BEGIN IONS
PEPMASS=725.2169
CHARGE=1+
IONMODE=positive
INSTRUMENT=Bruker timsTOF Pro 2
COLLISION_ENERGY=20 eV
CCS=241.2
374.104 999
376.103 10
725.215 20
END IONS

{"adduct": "[2M+Na]+", "formula": "C17H21NO5S", "fragments": "374.104 C17H21NNaO5S+", "rdbe": "8"}
